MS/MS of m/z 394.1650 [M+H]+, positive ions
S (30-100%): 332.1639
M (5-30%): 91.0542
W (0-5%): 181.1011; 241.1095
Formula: C23H23NO5
Precursor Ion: C23H24NO5+
Diagnostic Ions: 91.0542 = benzyl/tropylium
Class: Amino acids, peptides, and analogues
Smiles: NC(C(=O)O)C(O)c1ccc(OCc2ccccc2)c(OCc2ccccc2)c1
Instrument: Orbitrap ID-X
Collision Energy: NCE 20%
